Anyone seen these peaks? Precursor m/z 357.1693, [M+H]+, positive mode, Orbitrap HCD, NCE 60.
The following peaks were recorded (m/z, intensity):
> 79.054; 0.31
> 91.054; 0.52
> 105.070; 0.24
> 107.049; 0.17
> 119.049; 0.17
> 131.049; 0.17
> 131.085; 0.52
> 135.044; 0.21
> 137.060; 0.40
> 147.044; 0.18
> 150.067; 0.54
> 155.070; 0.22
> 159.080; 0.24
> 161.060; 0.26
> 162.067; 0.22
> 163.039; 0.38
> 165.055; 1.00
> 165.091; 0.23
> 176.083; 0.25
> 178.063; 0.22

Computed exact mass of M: 356.1624
What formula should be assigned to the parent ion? C21H25O5+
List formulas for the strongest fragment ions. 165.055 C9H9O3+; 163.039 C9H7O3+; 161.060 C10H9O2+; 150.067 C9H10O2+; 137.060 C8H9O2+; 131.085 C10H11+; 91.054 C7H7+; 79.054 C6H7+
Can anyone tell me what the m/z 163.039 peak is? C9H7O3+
Loss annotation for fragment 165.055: C12H16O2
Which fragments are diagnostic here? 91.054 = benzyl/tropylium
Proposed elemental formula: C21H24O5
What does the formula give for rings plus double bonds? 10
What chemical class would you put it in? Phenylpropanoids and polyketides > Stilbenes
Predicted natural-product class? Shikimates and Phenylpropanoids > Lignans > Neolignans
Which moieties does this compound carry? ketone; phenol; methoxy; benzene ring
Which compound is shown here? Carinatone
In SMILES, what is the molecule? C=CCc1cc(OC)c(O)c(C(C)C(=O)c2ccc(OC)c(OC)c2)c1
Where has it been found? Virola surinamensis, Virola pavonis and 1 more
